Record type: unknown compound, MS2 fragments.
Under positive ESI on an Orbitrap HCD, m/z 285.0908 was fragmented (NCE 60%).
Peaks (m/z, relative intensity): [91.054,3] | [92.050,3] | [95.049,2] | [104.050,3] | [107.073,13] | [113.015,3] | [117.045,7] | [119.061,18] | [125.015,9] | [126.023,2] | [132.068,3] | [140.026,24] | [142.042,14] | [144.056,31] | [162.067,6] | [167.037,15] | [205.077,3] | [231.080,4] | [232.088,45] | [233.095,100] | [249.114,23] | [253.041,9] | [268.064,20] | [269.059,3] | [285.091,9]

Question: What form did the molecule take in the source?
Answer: [M+H]+
Question: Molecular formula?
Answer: C15H13ClN4
Question: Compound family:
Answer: Benzodiazines
Question: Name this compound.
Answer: RPW-24
Question: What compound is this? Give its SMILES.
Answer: Cc1ccc(Nc2nc(N)c3ccccc3n2)cc1Cl
